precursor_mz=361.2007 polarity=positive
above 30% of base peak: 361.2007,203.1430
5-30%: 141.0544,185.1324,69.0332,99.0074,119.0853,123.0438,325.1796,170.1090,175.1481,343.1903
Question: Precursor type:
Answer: [M+H]+
Question: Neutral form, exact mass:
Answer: 360.1937
Question: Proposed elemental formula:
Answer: C21H28O5
Question: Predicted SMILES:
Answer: CC1CC(=O)C2=C(O1)OC1(C)CCC3C(C)(C)C4OC4C(=O)C3(C)C1C2
Question: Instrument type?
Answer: Orbitrap ID-X
Question: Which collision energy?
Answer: stepped or merged NCE 20/30/60
